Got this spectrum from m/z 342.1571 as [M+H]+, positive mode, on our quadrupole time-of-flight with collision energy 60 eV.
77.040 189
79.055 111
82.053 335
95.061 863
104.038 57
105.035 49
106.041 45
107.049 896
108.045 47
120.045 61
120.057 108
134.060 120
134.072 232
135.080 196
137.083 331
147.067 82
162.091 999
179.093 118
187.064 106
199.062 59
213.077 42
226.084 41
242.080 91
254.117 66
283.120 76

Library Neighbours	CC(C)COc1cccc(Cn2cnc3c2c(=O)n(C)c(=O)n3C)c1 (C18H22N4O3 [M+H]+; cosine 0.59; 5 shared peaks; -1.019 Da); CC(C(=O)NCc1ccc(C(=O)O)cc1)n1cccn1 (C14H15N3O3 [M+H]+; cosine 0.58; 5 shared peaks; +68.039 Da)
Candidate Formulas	C14H28FNO3S2 (+1.1 ppm), C17H19N5O3 (+3.0 ppm), C14H23N5O3S (-6.9 ppm); 43 CHNOPSFCl formulas within 10 ppm
Formula	C17H19N5O3
Diagnostic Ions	77.040 = phenyl
Smiles	CCCc1cc(Oc2ccc(OCC(=O)NC)cc2)n2ncnc2n1
